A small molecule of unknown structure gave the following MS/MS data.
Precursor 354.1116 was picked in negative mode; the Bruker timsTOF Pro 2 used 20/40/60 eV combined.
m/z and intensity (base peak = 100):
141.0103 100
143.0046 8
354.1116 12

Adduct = [M-H]-
Formula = C17H22ClNO5
Smiles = Cc1cc(Cl)ccc1OC(C)C(=O)N(CC(=O)O)C1CCOCC1
